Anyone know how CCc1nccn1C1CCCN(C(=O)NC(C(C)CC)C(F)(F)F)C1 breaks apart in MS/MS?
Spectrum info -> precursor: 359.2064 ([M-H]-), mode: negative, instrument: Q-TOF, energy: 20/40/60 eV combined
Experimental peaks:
95.0610  687
112.0197  35
160.0598  39
180.0584  29
180.0634  83
261.1329  33
289.2069  23
359.2057  999
CCS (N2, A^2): 203.8
